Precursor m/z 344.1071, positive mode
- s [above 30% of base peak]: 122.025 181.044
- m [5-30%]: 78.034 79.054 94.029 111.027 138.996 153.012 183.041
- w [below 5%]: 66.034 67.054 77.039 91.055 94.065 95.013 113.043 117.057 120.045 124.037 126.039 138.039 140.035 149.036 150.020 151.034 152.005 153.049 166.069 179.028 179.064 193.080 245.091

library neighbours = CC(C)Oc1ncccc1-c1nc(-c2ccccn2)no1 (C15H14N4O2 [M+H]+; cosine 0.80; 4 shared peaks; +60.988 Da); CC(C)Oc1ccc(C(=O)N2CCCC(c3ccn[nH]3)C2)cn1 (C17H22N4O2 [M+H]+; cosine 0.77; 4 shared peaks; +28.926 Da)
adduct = [M+H]+
neutral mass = 343.0991
candidate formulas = C10H17N9OS2 (+0.2 ppm), C8H17F4N3O7 (-1.3 ppm), C17H17N3O3S (+2.2 ppm), C13H17N3O8 (-5.1 ppm), C17H17F4NS (-5.7 ppm); 78 CHNOPSFCl formulas within 10 ppm
formula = C17H17N3O3S
fragments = 181.044 C8H9N2OS+; 179.064 C9H11N2S+; 153.049 C7H9N2S+; 126.039 C6H8NS+; 122.025 C6H4NO2+; 94.029 C5H4NO+; 78.034 C5H4N+
smiles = C=CCN(C(=O)c1ccc(C(=O)O)cn1)c1nc2c(s1)CCCC2
instrument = Bruker timsTOF Pro 2
collision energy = 60 eV
ccs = 181.2
